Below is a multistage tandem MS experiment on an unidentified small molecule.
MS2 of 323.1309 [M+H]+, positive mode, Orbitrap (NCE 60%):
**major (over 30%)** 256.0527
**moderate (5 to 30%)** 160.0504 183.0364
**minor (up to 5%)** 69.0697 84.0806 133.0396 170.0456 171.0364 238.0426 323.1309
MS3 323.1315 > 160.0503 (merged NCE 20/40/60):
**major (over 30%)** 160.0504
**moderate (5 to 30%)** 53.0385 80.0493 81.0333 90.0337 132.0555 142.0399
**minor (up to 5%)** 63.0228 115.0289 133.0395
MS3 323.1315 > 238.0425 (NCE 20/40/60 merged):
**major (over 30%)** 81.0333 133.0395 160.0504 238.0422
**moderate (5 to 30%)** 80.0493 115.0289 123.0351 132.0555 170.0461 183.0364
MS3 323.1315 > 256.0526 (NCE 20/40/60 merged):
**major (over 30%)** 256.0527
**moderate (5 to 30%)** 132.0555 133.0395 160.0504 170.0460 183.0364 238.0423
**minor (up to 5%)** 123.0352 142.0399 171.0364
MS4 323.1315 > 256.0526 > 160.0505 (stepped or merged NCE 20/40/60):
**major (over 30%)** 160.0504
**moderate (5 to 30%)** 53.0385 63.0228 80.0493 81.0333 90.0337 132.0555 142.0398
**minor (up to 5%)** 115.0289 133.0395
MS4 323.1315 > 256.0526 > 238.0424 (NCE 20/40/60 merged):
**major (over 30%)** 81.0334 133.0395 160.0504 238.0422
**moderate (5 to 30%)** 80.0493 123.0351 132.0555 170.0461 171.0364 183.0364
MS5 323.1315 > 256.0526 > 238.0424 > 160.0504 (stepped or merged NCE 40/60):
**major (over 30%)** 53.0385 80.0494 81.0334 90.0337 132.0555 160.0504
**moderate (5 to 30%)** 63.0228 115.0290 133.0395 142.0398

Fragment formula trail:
C15H17F2N4O2+ -(C7H11F2NO)-> C8H6N3O+
C15H17F2N4O2+ -(C5H11N)-> C10H6F2N3O2+
C15H17F2N4O2+ -(C2H10FN)-> C13H7FN3O2+ -(C5HFO)-> C8H6N3O+
C15H17F2N4O2+ -(C2H10FN)-> C13H7FN3O2+ -(H2O)-> C13H5FN3O+
formula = C15H16F2N4O2
smiles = O=C(c1ncn(-c2ccc(OC(F)F)cc2)n1)N1CCCCC1
